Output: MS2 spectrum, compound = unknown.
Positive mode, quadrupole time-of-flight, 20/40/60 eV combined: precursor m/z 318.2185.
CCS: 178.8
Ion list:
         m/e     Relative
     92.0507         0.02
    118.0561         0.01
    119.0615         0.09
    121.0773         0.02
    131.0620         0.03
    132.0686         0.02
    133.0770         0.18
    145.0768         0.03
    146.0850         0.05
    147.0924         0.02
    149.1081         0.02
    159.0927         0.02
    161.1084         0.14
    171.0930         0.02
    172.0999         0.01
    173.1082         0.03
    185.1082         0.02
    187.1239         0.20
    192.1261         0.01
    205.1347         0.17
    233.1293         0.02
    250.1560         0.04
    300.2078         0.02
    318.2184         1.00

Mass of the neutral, [M+H]+ basis: 318.2185 - 1.0073 = 317.2112 Da
There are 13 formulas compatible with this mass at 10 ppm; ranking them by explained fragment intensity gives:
C18H27N3O2 +2.8 ppm, 99%
C11H24FN9O +7.7 ppm, 54%
C8H25F2N9O2 +4.1 ppm, 30%
C13H28ClN7 +5.5 ppm, 19%
C13H25F2N7 -8.6 ppm, 11%
Assigned: C18H27N3O2; ppm error +2.8; rings + double bonds 7.
How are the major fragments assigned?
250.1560 C13H20N3O2+, loss of C5H8
205.1347 C12H17N2O+, loss of C6H11NO
187.1239 C12H15N2+, loss of C6H13NO2
173.1082 C11H13N2+, loss of C7H15NO2
161.1084 C10H13N2+, loss of C8H15NO2
146.0850 C9H10N2+, loss of C9H18NO2
133.0770 C8H9N2+, loss of C10H19NO2
119.0615 C7H7N2+, loss of C11H21NO2
Product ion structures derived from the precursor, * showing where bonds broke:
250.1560 *NC(=O)CNc1ccccc1N1CCC(O)CC1
205.1347 *CNc1ccccc1N1CCC(O)CC1
187.1239 *CNc1ccccc1N1CCC(*)CC1
173.1082 *Nc1ccccc1N1CCC(*)CC1
In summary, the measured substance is N(CC(=O)NC(C)C1CC1)c1ccccc1N1CCC(O)CC1, of composition C18H27N3O2.
Spatial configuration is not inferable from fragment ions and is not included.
